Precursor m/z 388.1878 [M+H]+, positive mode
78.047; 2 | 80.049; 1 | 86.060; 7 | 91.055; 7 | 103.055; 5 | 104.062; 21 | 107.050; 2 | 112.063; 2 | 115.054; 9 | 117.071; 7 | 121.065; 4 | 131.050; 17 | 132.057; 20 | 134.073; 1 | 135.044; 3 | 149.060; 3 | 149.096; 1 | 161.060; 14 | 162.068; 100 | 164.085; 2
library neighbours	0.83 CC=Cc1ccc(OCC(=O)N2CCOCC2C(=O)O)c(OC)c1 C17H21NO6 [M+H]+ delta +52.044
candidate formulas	C15H28F3N3O3S (+0.5 ppm), C23H24F3NO (-1.2 ppm), C19H30ClNO5 (-1.9 ppm), C20H25N3O5 (+2.8 ppm), C14H27F2N3O7 (-3.1 ppm); 78 CHNOPSFCl formulas within 10 ppm
formula	C20H25N3O5
precursor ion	C20H26N3O5+
fragments	162.068 C8H8N3O+, 161.060 C10H9O2+, 132.057 C7H6N3+, 131.050 C9H7O+, 104.062 C8H8+
diagnostic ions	91.055 = benzyl/tropylium
smiles	CC=Cc1ccc(OCC(=O)N2CC(O)CC2c2nnc(CC)o2)c(OC)c1
instrument	Bruker timsTOF Pro 2
collision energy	60 eV
ccs	188.6
